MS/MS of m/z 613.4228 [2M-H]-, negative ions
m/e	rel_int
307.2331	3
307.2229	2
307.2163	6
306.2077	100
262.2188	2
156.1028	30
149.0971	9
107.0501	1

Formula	C18H29NO3
Smiles	CC(C)=CC1C(C(=O)N2CCCC(CCC(=O)O)C2)C1(C)C
Instrument	Bruker timsTOF Pro 2
Collision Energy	60 eV
Ccs	250.6
